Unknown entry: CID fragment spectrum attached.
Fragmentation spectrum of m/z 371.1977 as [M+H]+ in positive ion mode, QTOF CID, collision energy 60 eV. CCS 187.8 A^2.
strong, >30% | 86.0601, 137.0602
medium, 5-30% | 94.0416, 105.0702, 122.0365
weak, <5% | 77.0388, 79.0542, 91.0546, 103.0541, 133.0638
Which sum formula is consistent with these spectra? C21H26N2O4. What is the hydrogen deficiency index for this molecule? 10. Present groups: amide, alcohol, methoxy, secondary amine, benzene ring. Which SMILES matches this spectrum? CCNC(=O)COc1ccc(CNC2c3ccccc3CC2O)cc1OC.
